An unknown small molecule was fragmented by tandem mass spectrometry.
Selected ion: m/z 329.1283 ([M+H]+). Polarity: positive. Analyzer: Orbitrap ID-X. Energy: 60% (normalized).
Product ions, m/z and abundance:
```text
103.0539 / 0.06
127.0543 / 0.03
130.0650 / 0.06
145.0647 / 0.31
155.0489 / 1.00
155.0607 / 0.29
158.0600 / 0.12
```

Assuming [M+H]+, what neutral mass results? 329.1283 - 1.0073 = 328.1210 Da.
Mass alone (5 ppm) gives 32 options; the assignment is C21H16N2O2, error -0.5 ppm, RDBE 15.
Consistent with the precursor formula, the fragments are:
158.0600 C10H8NO+, loss of C11H9NO
155.0607 C10H7N2+, loss of C11H10O2
155.0489 C11H7O+, loss of C10H10N2O
130.0650 C9H8N+, loss of C12H9NO2
Fragmentation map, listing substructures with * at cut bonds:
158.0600 *Cc1cncc(-c2ccco2)c1
155.0489 *C(=O)c1cccc2ccccc12
Structure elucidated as O=C(NCc1cncc(-c2ccco2)c1)c1cccc2ccccc12; its formula is C21H16N2O2.
